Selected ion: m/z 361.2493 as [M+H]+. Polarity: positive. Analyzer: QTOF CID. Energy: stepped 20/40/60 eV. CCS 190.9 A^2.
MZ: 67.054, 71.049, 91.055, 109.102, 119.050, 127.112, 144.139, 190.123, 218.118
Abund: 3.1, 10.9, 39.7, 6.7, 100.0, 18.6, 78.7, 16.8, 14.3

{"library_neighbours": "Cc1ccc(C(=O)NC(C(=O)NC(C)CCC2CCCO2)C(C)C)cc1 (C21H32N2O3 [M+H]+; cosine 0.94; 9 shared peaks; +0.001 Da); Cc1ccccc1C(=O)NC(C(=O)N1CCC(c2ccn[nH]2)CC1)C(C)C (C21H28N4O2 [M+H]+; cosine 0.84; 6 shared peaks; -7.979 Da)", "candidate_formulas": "C21H32N2O3 (+2.0 ppm), C18H36N2O3S (-7.3 ppm), C26H32O (-9.1 ppm); 21 CHNOPSFCl formulas within 10 ppm", "formula": "C21H32N2O3", "precursor_ion": "C21H33N2O3+", "fragments": "218.118 C13H16NO2+; 190.123 C12H16NO+; 144.139 C8H18NO+; 127.112 C8H15O+; 119.050 C8H7O+; 109.102 C8H13+; 91.055 C7H7+; 71.049 C4H7O+", "smiles": "Cc1ccccc1C(=O)NC(C(=O)NC(C)CCC1CCCO1)C(C)C"}
